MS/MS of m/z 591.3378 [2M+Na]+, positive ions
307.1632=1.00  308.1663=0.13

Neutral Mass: 284.1736
Formula: C14H24N2O4
Fragments: 307.1632 C14H24N2NaO4+
Instrument: Bruker timsTOF Pro 2
Collision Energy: 20/40/60 eV combined
Ccs: 230.6
